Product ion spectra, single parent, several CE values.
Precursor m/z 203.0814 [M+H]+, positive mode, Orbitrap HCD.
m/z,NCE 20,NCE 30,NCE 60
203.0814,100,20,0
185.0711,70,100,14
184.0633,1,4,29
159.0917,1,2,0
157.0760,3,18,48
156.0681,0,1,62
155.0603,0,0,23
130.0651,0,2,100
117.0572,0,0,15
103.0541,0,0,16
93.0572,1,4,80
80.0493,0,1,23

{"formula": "C11H10N2O2", "smiles": "O=C(O)c1cccn1Cc1ccncc1"}
